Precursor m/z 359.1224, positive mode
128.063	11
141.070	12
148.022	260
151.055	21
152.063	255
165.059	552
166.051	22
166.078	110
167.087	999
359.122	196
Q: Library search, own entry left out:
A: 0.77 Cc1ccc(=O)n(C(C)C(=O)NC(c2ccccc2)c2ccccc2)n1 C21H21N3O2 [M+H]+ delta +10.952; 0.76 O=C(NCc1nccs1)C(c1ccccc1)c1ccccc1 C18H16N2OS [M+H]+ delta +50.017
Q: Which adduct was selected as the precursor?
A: [M+H]+
Q: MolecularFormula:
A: C22H18N2OS
Q: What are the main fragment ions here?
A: 167.087 C13H11+; 166.078 C13H10+; 148.022 C8H6NS+
Q: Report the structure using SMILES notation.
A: O=C(NCc1nc2ccccc2s1)C(c1ccccc1)c1ccccc1
Q: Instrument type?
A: Bruker timsTOF Pro 2
Q: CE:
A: 20/40/60 eV combined
Q: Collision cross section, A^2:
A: 186.9
